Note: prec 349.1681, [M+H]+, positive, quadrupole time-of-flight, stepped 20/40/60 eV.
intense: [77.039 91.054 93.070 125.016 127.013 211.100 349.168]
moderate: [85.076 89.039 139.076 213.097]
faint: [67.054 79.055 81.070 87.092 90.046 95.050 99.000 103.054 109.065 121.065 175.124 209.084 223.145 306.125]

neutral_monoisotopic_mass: 348.1605. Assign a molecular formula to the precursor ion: C19H26ClN2O2+. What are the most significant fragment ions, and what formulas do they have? 211.100 C11H16ClN2+, 125.016 C7H6Cl+, 93.070 C7H9+, 91.054 C7H7+, 77.039 C6H5+. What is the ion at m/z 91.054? C7H7+. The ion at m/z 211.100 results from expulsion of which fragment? C8H10O2. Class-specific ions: 125.016 = chlorobenzyl, 91.054 = benzyl/tropylium, 77.039 = phenyl. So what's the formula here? C19H25ClN2O2. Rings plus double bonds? 8. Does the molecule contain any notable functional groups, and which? amide, tertiary amine, benzene ring, piperazine, aryl chloride. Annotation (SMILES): c1cc(CN2CCN(C(=O)C3CC34CCOCC4)CC2)ccc1Cl.
